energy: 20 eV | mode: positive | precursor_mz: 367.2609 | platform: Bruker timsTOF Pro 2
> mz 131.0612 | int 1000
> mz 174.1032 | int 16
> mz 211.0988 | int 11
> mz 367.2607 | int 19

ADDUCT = [M+H]+
CANDIDATE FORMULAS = C21H30N6 (+1.2 ppm), C15H32F2N6O2 (-5.1 ppm), C20H37ClF2O (+9.6 ppm); 27 CHNOPSFCl formulas within 10 ppm
FORMULA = C21H30N6
FRAGMENTS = 131.0612 C8H7N2+
SMILES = CCN1CCCC(CN(C)Cc2cnn3ccccc23)C1c1cnn(C)c1
